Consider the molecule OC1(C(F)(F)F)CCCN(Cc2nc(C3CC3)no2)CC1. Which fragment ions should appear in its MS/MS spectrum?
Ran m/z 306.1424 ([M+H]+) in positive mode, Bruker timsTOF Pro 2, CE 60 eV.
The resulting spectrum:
77.0205 6 C3H3F2+
85.0454 6
91.0360 6 C4H5F2+
97.0452 6
99.0654 5
103.0358 13 C5H5F2+
109.0454 24
115.0358 7 C6H5F2+
127.0358 12
129.0515 13 C7H7F2+
146.0781 9 C7H10F2N+
154.0481 10 C5H7F3NO+
166.0844 6 C7H11F3N+
168.0637 8 C6H9F3NO+
178.0843 13 C8H11F3N+
196.0948 100 C8H13F3NO+
CCS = 167.2
